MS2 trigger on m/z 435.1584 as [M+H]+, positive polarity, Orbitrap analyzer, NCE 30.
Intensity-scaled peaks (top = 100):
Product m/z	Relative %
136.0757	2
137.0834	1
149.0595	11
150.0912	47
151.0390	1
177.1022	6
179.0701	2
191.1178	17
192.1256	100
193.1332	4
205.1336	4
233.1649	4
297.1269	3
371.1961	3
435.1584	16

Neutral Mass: 434.1512
Precursor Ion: C21H27N2O6S+
Fragments: 297.1269 C14H21N2O3S+, 193.1332 C11H17N2O+, 192.1256 C11H16N2O+, 191.1178 C11H15N2O+, 177.1022 C10H13N2O+, 150.0912 C9H12NO+, 149.0595 C9H9O2+
Formula: C21H26N2O6S
Rdbe: 10
Groups: methoxy, aniline nitrogen, sulfonamide, benzene ring, piperazine
Smiles: COc1cccc(N2CCN(S(=O)(=O)CCCOc3ccc4c(c3)OCO4)CC2)c1
